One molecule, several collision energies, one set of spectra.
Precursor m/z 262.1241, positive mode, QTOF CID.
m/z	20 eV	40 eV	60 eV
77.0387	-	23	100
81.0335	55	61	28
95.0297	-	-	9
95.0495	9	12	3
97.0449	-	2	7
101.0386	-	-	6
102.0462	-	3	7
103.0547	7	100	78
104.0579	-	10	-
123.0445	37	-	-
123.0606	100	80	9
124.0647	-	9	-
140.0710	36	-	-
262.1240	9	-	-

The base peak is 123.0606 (C8H8F+) when the collision energy is low and 77.0387 (C6H5+) when it is high.
- Precursor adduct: [M+H]+
- Assigned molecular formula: C15H16FNO2
- 2D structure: CC(NC(=O)CCc1ccco1)c1cccc(F)c1
